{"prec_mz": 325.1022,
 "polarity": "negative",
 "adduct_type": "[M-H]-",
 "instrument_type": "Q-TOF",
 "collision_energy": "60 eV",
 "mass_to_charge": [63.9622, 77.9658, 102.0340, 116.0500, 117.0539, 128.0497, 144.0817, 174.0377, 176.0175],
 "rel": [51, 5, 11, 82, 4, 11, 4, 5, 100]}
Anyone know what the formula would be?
C18H18N2O2S
Structural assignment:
C1(NS(=O)(=O)Cc2cccc(C#N)c2)CC(C)c2ccccc21
